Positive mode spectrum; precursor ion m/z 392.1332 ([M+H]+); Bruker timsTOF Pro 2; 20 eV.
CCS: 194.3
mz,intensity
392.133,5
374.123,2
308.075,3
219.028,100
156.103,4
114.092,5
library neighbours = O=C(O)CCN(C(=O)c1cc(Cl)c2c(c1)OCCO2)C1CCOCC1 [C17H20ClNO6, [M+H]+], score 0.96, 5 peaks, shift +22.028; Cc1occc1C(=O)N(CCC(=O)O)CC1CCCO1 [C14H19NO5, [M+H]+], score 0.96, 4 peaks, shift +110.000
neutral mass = 391.1254
candidate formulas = C20H22FNO4S (+1.4 ppm), C13H19F6N5S (-1.6 ppm), C18H24F3NOS2 (+2.0 ppm), C15H32Cl2NO2PS (-2.3 ppm), C16H24ClFN3O3P (+8.0 ppm); 123 CHNOPSFCl formulas within 10 ppm
formula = C20H22FNO4S
fragments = 308.075 C15H15FNO3S+; 219.028 C12H8FOS+; 156.103 C8H14NO2+; 114.092 C6H12NO+
smiles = Cc1sc(C(=O)N(CCC(=O)O)C2CCOCC2)cc1-c1ccc(F)cc1
